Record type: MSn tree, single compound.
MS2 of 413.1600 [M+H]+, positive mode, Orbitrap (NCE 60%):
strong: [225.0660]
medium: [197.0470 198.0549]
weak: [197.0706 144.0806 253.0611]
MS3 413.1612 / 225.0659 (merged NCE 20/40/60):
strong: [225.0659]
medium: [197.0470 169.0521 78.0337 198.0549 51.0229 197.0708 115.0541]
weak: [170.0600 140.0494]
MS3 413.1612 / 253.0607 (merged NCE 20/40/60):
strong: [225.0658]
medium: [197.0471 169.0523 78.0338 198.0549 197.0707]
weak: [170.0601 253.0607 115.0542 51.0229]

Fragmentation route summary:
C24H21N4O3+, minus C11H12N2O gives C13H9N2O2+
C24H21N4O3+, minus C10H12N2 gives C14H9N2O3+
- Which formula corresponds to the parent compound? C24H20N4O3
- In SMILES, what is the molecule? O=C(CN1C(=O)c2cccnc2Oc2ccccc21)NCCc1c[nH]c2ccccc12
